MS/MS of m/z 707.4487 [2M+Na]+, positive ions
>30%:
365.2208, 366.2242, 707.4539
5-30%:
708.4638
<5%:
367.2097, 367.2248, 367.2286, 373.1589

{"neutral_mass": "342.2307", "formula": "C21H30N2O2", "instrument": "Bruker timsTOF Pro 2", "collision_energy": "20 eV", "ccs": "268.2"}
